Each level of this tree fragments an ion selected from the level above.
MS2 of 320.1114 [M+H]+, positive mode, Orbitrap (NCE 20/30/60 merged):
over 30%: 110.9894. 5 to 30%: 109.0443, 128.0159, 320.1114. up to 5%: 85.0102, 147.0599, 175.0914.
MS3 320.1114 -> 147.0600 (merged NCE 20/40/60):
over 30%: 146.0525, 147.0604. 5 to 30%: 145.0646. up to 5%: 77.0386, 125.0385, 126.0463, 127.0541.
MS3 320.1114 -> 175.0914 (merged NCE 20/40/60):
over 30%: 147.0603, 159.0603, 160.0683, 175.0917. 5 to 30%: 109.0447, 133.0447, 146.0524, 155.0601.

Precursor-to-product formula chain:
C17H19FNO2S+ -(C7H11NO2S)-> C10H8F+
C17H19FNO2S+ -(C5H7NO2S)-> C12H12F+
Give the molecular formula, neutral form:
C17H18FNO2S
Top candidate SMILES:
O=C(NCC1(c2ccc(F)cc2)CCOCC1)c1ccsc1
